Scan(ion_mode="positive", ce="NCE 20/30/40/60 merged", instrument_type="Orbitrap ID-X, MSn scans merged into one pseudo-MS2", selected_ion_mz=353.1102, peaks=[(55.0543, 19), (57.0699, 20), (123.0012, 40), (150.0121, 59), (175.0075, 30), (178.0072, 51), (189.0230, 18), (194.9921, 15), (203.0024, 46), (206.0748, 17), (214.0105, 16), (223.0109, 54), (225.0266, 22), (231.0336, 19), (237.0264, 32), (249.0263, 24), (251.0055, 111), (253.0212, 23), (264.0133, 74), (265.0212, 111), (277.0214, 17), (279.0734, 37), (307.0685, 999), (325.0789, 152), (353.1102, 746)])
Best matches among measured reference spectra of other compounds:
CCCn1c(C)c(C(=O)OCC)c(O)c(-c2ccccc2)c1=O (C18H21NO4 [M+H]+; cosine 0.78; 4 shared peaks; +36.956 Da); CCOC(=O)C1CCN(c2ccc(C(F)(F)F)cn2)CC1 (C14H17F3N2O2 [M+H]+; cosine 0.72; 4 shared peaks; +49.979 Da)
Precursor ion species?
[M+H]+
Give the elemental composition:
C15H20N4O2S2
Assign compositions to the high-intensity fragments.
325.0789 C13H17N4O2S2+, 307.0685 C13H15N4OS2+, 279.0734 C12H15N4S2+, 265.0212 C10H9N4OS2+, 251.0055 C9H7N4OS2+, 237.0264 C9H9N4S2+, 223.0109 C8H7N4S2+
Which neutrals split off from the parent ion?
C2H4 (ethylene) to 325.0789; C2H6O (ethanol) to 307.0685
2D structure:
CCCCN1CNc2c(C(=O)OCC)sc3nc(SC)nc1c23
